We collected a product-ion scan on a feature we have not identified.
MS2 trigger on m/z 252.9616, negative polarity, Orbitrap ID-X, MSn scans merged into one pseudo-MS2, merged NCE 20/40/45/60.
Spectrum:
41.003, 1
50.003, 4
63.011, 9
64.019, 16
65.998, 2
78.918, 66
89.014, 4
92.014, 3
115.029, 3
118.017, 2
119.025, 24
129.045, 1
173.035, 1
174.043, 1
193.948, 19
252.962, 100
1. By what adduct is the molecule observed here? [M-H]-
2. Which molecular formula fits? C9H7BrN2O2
3. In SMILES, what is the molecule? COC(=O)c1cc(Br)c2cn[nH]c2c1
